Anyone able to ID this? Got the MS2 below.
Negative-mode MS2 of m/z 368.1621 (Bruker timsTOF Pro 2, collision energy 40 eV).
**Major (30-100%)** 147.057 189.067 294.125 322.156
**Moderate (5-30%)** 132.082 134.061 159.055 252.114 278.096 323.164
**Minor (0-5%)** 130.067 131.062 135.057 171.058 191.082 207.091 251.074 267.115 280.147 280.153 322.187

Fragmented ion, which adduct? [M+HCOO]-
Neutral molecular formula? C19H21N3O2
Can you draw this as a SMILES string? CC(=O)Nc1cccc(C(=O)NCC2(c3ccccn3)CCC2)c1
What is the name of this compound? 3-acetamido-N-{[1-(pyridin-2-yl)cyclobutyl]methyl}benzamide
